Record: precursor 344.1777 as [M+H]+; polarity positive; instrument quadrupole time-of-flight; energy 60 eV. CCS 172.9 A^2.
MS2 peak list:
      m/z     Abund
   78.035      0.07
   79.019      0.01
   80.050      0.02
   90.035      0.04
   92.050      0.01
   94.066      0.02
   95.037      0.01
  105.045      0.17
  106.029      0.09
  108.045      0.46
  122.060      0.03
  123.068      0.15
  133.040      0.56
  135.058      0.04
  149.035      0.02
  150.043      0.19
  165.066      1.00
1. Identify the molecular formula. C19H22FN3O2
2. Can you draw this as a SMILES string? COc1ccc(CNC(=O)N2CCCC2Cc2ccc(F)cc2)cn1
